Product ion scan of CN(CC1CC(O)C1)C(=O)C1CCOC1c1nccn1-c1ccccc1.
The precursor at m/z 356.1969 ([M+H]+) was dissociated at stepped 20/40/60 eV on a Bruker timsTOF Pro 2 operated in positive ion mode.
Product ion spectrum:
strong (>30%): 173.0713 241.0976 356.1973
medium (5-30%): 145.0763 171.0558 195.0923 197.1077 215.1187
weak (<5%): 67.0545 69.0339 97.0283 157.0757 182.0838 183.0916 211.0860 223.0866
